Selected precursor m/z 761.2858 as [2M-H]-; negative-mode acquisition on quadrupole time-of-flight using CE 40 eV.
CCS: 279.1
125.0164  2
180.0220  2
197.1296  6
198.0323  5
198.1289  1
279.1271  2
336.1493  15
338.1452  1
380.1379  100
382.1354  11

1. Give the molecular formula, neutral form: C18H24ClN3O4
2. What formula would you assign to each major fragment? 380.1379 C18H23ClN3O4-, 336.1493 C17H23ClN3O2-, 197.1296 C10H17N2O2-
3. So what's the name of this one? 2-{N-[(4-chlorophenyl)methyl]-1-[1-(dimethylcarbamoyl)piperidin-4-yl]formamido}acetic acid
4. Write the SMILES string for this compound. CN(C)C(=O)N1CCC(C(=O)N(CC(=O)O)Cc2ccc(Cl)cc2)CC1
